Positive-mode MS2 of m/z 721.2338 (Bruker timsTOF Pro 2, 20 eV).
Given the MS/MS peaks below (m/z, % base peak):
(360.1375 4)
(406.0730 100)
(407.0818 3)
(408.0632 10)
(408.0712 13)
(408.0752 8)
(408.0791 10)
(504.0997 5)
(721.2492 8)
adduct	[2M+Na]+
formula	C15H19N5O3S
